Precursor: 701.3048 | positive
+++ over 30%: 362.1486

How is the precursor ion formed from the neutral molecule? [2M+Na]+
What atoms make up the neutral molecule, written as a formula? C19H21N3O3
Determine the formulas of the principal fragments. 362.1486 C19H21N3NaO3+
Instrument: Bruker timsTOF Pro 2
Which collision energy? 20/40/60 eV combined
Collision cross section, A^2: 259.9
